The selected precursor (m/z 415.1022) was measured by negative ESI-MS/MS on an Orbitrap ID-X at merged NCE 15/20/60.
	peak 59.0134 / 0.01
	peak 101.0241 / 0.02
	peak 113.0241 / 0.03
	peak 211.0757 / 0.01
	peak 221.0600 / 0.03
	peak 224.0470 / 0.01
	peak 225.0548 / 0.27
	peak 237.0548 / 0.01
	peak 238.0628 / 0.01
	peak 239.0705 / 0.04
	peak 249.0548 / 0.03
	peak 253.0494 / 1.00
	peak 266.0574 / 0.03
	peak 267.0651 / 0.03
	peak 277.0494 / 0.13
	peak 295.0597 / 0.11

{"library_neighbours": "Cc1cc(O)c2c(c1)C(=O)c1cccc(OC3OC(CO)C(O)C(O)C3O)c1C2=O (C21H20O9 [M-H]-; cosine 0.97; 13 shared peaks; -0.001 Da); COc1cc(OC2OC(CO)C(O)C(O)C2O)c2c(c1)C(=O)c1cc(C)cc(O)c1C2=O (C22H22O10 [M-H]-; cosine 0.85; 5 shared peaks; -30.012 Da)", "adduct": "[M-H]-", "neutral_mass": "416.1107", "formula": "C21H20O9", "precursor_ion": "C21H19O9-", "rdbe": "12", "np_class": "Polyketides > Polycyclic aromatic polyketides > Anthraquinones and anthrones", "smiles": "Cc1cc(OC2OC(CO)C(O)C(O)C2O)c2c(c1)C(=O)c1cccc(O)c1C2=O", "name": "Chrysophanein", "reported_from": "Picramnia latifolia"}
